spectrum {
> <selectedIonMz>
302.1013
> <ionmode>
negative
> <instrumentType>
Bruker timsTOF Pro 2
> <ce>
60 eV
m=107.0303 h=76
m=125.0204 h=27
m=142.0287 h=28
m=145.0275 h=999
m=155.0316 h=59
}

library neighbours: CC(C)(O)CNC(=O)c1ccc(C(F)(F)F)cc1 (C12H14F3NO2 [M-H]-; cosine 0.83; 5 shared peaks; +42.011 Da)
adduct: [M-H]-
neutral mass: 303.1082
candidate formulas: C7H16F3N7OS (-1.1 ppm), C14H16F3NO3 (+1.1 ppm), C7H13F4N7O2 (+6.2 ppm); 42 CHNOPSFCl formulas within 10 ppm
formula: C14H16F3NO3
smiles: C1CC(O)(CNC(=O)c2ccc(C(F)(F)F)cc2)CCO1
name: N-[(4-hydroxyoxan-4-yl)methyl]-4-(trifluoromethyl)benzamide
